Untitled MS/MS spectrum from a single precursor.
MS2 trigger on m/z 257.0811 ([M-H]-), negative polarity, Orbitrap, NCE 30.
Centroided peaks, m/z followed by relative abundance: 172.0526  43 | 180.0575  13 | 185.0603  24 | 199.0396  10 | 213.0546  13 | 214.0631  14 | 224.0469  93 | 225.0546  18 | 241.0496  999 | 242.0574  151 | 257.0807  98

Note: [M-H]- assumed; M = 257.0811 + 1.0073 = 258.0884 Da.
5 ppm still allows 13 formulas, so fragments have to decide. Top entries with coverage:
C9H15N4O3P +0.8 ppm, 9%
C13H16F2OS -2.4 ppm, 92%
C15H14O4 -3.2 ppm, 100%
C6H16FN4O4P -3.7 ppm, 100%
C7H16ClFN4O3 -4.3 ppm, 100%
Parsimony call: C15H14O4 (-3.2 ppm, RDBE 9) beats C6H16FN4O4P, which covers the fragments equally but needs more heteroatom kinds.
Major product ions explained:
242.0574 C14H10O4-, loss of a methyl radical (CH3)
241.0496 C14H9O4-, loss of CH4
224.0469 C14H8O3-, loss of CH5O
Give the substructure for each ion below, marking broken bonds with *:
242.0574 *Oc1cc(C=Cc2cc(O)cc(O)c2)ccc1O
241.0496 *Oc1cc(C=Cc2cc(O)cc(O)c2)ccc1O
The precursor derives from Isorhapontigenin (C15H14O4), SMILES COc1cc(C=Cc2cc(O)cc(O)c2)ccc1O.
NP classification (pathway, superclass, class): Shikimates and Phenylpropanoids > Stilbenoids > Monomeric stilbenes
Known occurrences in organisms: Picea glauca, Gnetum parvifolium, among others
